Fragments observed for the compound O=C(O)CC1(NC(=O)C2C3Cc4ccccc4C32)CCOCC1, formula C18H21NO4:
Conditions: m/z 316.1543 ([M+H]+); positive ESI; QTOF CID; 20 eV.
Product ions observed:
129.070 123
157.066 999
160.097 145
174.092 126
298.144 58
316.155 117
CCS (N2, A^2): 177.1
